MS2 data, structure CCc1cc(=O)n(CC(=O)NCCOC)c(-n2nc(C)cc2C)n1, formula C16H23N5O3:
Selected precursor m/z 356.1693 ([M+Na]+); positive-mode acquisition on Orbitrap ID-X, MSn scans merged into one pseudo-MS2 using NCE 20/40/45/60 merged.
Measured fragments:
57.0697=3
201.0691=8
315.1271=3
356.1688=100 [C16H23N5NaO3+]
